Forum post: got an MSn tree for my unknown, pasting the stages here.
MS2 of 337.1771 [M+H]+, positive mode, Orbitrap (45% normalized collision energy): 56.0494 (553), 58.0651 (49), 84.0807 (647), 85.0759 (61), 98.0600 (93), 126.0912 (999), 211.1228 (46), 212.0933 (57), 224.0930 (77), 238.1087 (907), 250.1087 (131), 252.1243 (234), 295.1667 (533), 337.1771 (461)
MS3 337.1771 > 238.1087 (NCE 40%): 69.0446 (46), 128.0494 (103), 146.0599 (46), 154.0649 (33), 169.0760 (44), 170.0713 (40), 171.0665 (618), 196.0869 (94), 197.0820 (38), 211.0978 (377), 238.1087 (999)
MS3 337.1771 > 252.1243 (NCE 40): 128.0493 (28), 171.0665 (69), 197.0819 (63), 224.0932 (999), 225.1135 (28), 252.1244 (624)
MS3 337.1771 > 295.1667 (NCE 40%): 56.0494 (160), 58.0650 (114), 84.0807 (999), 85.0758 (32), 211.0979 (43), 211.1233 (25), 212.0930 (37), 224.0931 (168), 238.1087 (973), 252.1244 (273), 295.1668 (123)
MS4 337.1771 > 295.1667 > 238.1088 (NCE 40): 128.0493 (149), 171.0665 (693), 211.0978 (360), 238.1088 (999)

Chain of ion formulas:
C18H21N6O+ -(C5H9NO)-> C13H12N5+
C18H21N6O+ -(C4H7NO)-> C14H14N5+
C18H21N6O+ -(C2H2O)-> C16H19N6+ -(C3H7N)-> C13H12N5+
formula: C18H20N6O
smiles: CC(=O)N1CCCN(c2cc(-c3ccccc3)nc3ncnn23)CC1
